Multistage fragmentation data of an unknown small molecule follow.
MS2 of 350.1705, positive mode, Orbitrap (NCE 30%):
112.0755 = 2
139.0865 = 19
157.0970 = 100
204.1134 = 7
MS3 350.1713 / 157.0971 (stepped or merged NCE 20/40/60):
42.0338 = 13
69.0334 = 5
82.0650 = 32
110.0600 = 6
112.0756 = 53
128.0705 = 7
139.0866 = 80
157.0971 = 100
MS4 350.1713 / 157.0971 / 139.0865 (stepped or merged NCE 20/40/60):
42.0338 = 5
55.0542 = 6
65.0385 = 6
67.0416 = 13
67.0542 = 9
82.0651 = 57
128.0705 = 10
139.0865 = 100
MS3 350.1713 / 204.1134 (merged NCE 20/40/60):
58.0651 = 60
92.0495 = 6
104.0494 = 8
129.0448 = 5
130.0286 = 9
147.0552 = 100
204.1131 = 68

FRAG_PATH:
C17H24N3O5+, minus C10H11NO3 gives C7H13N2O2+, minus H2O gives C7H11N2O+
C17H24N3O5+, minus C6H10O4 gives C11H14N3O+
How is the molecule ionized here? [M+H]+
Candidate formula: C17H23N3O5
What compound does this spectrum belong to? methyl 2-[2-(3-carbamoyl-3-hydroxypiperidin-1-yl)-N-methylacetamido]benzoate
In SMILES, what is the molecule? COC(=O)c1ccccc1N(C)C(=O)CN1CCCC(O)(C(N)=O)C1
